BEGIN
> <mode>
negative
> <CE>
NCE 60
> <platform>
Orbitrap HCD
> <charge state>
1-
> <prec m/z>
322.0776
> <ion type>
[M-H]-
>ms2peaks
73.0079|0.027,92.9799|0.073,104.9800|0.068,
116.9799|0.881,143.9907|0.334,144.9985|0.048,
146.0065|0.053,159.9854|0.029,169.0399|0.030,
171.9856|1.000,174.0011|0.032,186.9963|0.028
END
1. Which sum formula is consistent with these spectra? C15H18ClN3OS
2. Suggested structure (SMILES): CNC1CCCN(C(=O)c2c[nH]cc2-c2ccc(Cl)s2)C1
